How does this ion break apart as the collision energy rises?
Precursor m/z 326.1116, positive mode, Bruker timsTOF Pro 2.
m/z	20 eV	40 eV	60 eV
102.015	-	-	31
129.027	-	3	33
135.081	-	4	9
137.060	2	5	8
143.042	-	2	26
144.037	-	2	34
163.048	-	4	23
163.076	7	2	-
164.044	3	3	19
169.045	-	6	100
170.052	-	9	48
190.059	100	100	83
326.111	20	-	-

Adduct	[M+H]+
Fragments	190.059 C7H7F3N3+, 170.052 C7H6F2N3+, 164.044 C5H5F3N3+
Formula	C15H14F3N3O2
Name	8-methoxy-4-[4-(trifluoromethyl)pyrimidin-2-yl]-2,3,4,5-tetrahydro-1,4-benzoxazepine
Smiles	COc1ccc2c(c1)OCCN(c1nccc(C(F)(F)F)n1)C2
